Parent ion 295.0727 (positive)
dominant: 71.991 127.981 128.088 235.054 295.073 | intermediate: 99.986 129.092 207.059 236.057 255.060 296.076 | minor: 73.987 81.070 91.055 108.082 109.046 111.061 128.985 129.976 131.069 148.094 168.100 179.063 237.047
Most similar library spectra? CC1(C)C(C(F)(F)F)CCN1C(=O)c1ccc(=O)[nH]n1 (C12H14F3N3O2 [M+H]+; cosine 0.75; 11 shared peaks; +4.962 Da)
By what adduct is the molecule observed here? [M+H]+
Formula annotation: C11H13F3N2O2S
Contained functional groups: amide; pyrrolidine; thiazole; trifluoromethyl
Annotation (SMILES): CC1(C)C(C(F)(F)F)CCN1C(=O)c1csc(=O)[nH]1
Which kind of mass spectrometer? Bruker timsTOF Pro 2
Which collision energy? 20/40/60 eV combined
Collision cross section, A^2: 155.2
